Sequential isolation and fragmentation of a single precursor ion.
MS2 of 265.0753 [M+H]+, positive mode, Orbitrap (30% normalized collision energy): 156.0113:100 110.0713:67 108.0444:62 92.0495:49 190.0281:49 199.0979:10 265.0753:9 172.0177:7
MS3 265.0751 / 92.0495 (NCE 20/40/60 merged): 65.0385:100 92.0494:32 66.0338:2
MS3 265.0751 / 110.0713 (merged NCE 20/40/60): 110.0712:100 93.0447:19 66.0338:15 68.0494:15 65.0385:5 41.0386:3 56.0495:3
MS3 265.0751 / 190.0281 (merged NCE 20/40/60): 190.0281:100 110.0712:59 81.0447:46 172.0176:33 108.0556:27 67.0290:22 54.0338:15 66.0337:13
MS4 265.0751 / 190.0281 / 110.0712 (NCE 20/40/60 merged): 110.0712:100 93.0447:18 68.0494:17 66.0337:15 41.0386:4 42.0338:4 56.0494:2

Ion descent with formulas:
C11H13N4O2S+, minus C5H7N3O2S gives C6H6N+
C11H13N4O2S+, minus C6H5NO2S gives C5H8N3+
Q: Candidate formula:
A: C11H12N4O2S
Q: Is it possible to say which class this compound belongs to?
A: Benzenesulfonamides
Q: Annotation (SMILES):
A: Cc1ccnc(NS(=O)(=O)c2ccc(N)cc2)n1
Q: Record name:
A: sulfamerazine
